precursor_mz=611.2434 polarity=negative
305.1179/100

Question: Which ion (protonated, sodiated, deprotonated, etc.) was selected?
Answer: [2M-H]-
Question: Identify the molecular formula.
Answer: C12H22N2O5S
Question: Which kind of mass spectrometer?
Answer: Bruker timsTOF Pro 2
Question: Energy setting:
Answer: 20 eV
Question: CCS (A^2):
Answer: 238.5
